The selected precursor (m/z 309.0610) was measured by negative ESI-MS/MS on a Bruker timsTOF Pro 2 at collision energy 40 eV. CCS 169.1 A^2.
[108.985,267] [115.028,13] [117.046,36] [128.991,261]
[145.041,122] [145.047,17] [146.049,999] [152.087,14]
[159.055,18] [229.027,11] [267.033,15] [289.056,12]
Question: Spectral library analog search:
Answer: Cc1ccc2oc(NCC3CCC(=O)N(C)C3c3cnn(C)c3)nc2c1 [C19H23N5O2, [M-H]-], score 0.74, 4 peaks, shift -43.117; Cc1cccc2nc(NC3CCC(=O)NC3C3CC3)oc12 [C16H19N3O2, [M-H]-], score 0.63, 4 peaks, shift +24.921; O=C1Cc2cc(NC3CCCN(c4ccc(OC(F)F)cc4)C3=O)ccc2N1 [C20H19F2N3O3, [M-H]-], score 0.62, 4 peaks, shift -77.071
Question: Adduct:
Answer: [M-H]-
Question: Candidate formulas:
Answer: C15H13ClF2N2O (-0.6 ppm), C15H15FO4S (+2.5 ppm), C12H19FO4S2 (-8.4 ppm); 67 CHNOPSFCl formulas within 10 ppm
Question: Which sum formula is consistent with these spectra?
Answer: C15H13ClF2N2O
Question: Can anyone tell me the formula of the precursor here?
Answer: C15H12ClF2N2O-
Question: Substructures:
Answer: amide, aniline nitrogen, benzene ring, aryl fluoride, aryl chloride
Question: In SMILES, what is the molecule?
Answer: c1cc(F)c(NC(C)=O)cc1NCc1ccc(Cl)cc1F
